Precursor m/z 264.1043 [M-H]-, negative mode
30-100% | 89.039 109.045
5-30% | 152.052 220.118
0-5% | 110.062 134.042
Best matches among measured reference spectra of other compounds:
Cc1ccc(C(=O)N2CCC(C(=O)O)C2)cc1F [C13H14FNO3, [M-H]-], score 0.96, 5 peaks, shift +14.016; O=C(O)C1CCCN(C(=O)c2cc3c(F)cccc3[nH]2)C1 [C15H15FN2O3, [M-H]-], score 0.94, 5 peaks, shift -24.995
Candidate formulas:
C14H16FNO3 (+0.6 ppm), C17H15NO2 (+4.9 ppm), C12H16ClN5 (+8.1 ppm); 17 CHNOPSFCl formulas within 10 ppm
Which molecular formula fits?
C14H16FNO3
Annotation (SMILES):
OC(=O)C1(C)CCN(C(=O)c2ccc(C)c(F)c2)C1
Compound:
1-(3-fluoro-4-methylbenzoyl)-3-methylpyrrolidine-3-carboxylic acid
Instrument:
Bruker timsTOF Pro 2
Which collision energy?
40 eV
CCS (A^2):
166.5
